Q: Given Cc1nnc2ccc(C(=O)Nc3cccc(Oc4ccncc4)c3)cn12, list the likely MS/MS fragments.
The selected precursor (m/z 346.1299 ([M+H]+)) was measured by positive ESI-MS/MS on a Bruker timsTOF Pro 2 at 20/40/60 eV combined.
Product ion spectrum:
346.129 [100] (C19H16N5O2+)
251.082 [12]
213.066 [12] (C12H9N2O2+)
223.087 [8]
132.056 [8] (C7H6N3+)
96.045 [6] (C5H6NO+)
134.071 [6] (C7H8N3+)
121.040 [6]
Ion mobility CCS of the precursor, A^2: 178.4
